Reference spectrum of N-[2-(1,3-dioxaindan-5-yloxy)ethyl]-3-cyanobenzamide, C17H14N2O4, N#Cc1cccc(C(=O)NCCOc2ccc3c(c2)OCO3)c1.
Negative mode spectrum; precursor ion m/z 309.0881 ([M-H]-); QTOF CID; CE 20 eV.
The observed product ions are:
mass/charge,relative abundance
137.024,100
108.023,11
109.028,9
CCS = 186.6
